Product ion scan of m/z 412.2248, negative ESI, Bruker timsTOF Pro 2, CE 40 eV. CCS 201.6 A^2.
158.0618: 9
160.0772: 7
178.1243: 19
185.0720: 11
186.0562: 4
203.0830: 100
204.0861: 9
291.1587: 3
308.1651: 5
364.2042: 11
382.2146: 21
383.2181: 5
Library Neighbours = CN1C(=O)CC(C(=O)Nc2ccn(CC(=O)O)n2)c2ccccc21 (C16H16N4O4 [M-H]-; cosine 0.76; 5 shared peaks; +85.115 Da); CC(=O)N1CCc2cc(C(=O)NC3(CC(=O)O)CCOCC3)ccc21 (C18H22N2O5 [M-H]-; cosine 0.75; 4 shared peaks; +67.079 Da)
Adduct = [M-H]-
Candidate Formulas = C18H34F3N3O2S (-0.7 ppm), C20H32FN3O5 (-1.3 ppm), C23H31N3O4 (+1.5 ppm); 66 CHNOPSFCl formulas within 10 ppm
Formula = C23H31N3O4
Fragments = 382.2146 C22H28N3O3-, 203.0830 C11H11N2O2-, 178.1243 C11H16NO-
Rdbe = 10
Groups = amide, alcohol, benzene ring
Name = 2-[(adamantan-1-yl)formamido]-N-[(1S)-1-carbamoyl-2-hydroxyethyl]-3-phenylpropanamide
Smiles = NC(=O)C(CO)NC(=O)C(Cc1ccccc1)NC(=O)C12CC3CC(CC(C3)C1)C2
